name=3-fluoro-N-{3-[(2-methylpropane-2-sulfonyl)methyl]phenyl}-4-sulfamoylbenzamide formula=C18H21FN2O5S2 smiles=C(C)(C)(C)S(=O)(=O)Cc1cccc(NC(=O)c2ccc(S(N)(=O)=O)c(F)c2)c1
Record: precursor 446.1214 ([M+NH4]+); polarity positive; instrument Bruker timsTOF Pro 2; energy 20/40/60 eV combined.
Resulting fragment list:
# high [>30%]
201.997 [C7H5FNO3S+] 373.033 [C14H14FN2O5S2+]
# mid [5-30%]
121.076 132.045 [C8H6NO+] 138.035 [C7H5FNO+] 139.020 [C7H7OS+] 203.994 307.055 [C14H12FN2O3S+] 308.062 355.022 [C14H12FN2O4S2+] 375.030 429.095 [C18H22FN2O5S2+]
CCS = 211.8
